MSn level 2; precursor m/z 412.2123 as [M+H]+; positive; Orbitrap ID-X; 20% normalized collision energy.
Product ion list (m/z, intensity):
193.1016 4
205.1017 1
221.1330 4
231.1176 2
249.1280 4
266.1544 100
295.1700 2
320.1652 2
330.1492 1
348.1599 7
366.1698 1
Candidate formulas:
C24H29NO5 (+1.1 ppm), C16H30F5NO5 (+1.5 ppm), C17H27ClFN9 (-2.9 ppm), C19H38ClNO2S2 (+4.3 ppm), C17H26FN7O4 (+4.8 ppm); 36 CHNOPSFCl formulas within 5 ppm
Identify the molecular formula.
C24H29NO5
Major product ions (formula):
348.1599 C22H22NO3+; 266.1544 C18H20NO+; 249.1280 C18H17O+; 221.1330 C17H17+; 193.1016 C15H13+
Identify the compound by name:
Sacubitril
Structure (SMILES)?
CCOC(=O)C(C)CC(Cc1ccc(-c2ccccc2)cc1)NC(=O)CCC(=O)O
